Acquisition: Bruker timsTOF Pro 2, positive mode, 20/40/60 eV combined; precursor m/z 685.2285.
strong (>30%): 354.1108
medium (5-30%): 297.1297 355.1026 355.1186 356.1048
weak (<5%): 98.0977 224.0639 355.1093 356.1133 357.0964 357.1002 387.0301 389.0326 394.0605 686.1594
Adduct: [2M+Na]+
Formula: C16H18ClN5O
Precursor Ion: C32H36Cl2N10NaO2+
Groups: amide; benzene ring; piperidine; pyrimidine; aryl chloride
Smiles: Nc1ncnc(N2CCCC(C(=O)Nc3ccccc3)C2)c1Cl
